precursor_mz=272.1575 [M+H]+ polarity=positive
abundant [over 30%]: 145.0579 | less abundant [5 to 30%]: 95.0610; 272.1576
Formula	C13H19F2N3O
Precursor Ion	C13H20F2N3O+
Groups	secondary amine, pyrazole
Smiles	Cn1cc(CNC2CC3OCCCC23)c(C(F)F)n1
Name	N-{[3-(difluoromethyl)-1-methyl-1H-pyrazol-4-yl]methyl}-2-oxabicyclo[4.2.0]octan-7-amine
Instrument	Bruker timsTOF Pro 2
Collision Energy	20/40/60 eV combined
Ccs	156.7
